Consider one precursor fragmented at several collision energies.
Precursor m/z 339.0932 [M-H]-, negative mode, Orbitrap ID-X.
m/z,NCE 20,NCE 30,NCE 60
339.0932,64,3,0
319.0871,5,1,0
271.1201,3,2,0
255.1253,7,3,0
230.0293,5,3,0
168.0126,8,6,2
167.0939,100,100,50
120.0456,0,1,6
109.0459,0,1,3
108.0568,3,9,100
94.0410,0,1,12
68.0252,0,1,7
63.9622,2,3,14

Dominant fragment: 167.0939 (C7H11N4O-) at low energy, 108.0568 (C5H6N3-) at high energy.
Formula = C14H17FN4O3S
Smiles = O=S(=O)(Cc1ccccc1F)NCC1CCC(c2ncn[nH]2)O1
